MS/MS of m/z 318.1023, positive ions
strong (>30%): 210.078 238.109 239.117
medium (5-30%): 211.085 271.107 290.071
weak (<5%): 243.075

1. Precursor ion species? [M+H]+
2. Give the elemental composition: C14H15N5O2S
3. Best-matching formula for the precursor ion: C14H16N5O2S+
4. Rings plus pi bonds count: 10
5. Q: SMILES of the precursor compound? CCn1cnc2c(Nc3ccc(S(C)(=O)=O)cc3)ncnc21
6. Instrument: Orbitrap ID-X
7. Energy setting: 60% (normalized)
